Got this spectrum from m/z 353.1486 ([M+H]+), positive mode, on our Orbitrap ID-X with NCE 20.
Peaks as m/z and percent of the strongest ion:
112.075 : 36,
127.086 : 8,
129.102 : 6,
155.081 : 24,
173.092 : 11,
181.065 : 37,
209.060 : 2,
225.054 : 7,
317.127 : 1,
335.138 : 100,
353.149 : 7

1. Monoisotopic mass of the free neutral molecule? 352.1423
2. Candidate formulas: C12H25Cl2F3N4 (+1.4 ppm), C20H20N2O4 (-2.8 ppm), C14H25ClF4O3 (-4.3 ppm); 36 CHNOPSFCl formulas within 5 ppm
3. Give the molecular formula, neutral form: C20H20N2O4
4. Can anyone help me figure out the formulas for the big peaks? 335.138 C20H19N2O3+, 225.054 C14H9O3+, 181.065 C13H9O+, 155.081 C7H11N2O2+, 129.102 C6H13N2O+, 127.086 C6H11N2O+, 112.075 C6H10NO+
5. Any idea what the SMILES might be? NC(=O)C1CCN(C(=O)c2ccccc2-c2ccccc2C(=O)O)CC1
6. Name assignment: 2'-(4-carbamoylpiperidine-1-carbonyl)-[1,1'-biphenyl]-2-carboxylic acid
